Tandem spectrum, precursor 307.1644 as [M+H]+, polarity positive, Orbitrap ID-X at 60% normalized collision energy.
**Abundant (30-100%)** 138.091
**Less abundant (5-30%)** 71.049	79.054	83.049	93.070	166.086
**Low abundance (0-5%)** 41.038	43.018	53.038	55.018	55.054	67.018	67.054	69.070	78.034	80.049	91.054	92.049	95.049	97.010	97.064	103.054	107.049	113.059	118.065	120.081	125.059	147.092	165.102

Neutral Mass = 306.1580
Precursor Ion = C16H23N2O4+
Fragments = 93.070 C7H9+; 79.054 C6H7+; 71.049 C4H7O+
Formula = C16H22N2O4
Rdbe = 7
Groups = carboxylic acid; amide; pyridine
Smiles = CC(C)c1ccc(C(=O)NC2(CC(=O)O)CCOCC2)nc1
